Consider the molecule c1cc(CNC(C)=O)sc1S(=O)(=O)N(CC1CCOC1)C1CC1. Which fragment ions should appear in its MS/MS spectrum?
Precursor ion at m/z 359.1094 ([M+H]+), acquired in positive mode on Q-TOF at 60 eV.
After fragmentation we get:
<pre>
(67.040,0.16) (C4H5N+)
(68.050,0.15) (C4H6N+)
(70.065,0.46) (C4H8N+)
(78.034,0.80) (C5H4N+)
(80.049,0.14) (C5H6N+)
(82.066,0.15) (C5H8N+)
(97.011,1.00) (C5H5S+)
(98.061,0.23) (C5H8NO+)
(100.024,0.22)
(110.007,0.13) (C5H4NS+)
(112.019,0.30)
(112.023,0.99) (C5H6NS+)
(112.076,0.20) (C6H10NO+)
(128.017,0.52) (C5H6NOS+)
(128.019,0.18)
(142.986,0.25)
</pre>
Collision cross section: 174.5
